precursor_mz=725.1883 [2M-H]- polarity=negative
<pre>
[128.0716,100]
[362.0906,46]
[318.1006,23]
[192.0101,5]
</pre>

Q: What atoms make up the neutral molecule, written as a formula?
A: C17H18ClN3O4
Q: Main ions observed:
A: 362.0906 C17H17ClN3O4-, 318.1006 C16H17ClN3O2-, 128.0716 C6H10NO2-
Q: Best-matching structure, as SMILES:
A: c1cc(-c2noc(CCC(=O)N3CCCC(C(=O)O)C3)n2)ccc1Cl
Q: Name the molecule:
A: 1-{3-[3-(4-chlorophenyl)-1,2,4-oxadiazol-5-yl]propanoyl}piperidine-3-carboxylic acid
Q: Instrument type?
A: Bruker timsTOF Pro 2
Q: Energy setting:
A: 60 eV
Q: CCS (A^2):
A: 256.8
